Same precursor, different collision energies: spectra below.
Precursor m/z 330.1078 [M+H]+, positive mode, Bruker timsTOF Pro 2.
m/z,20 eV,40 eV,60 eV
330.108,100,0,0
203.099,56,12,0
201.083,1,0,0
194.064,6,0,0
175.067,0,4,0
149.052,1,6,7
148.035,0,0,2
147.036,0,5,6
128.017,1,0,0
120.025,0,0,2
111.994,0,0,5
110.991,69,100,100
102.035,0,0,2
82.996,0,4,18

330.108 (C17H17FN3OS+) rules the low-energy spectrum, and 110.991 (C5H3OS+) rules the high-energy one.
- Interpreted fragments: 203.099 C12H12FN2+, 110.991 C5H3OS+
- Suggest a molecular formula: C17H16FN3OS
- What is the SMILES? N#Cc1ccc(N2CCC(NC(=O)c3ccsc3)CC2)c(F)c1
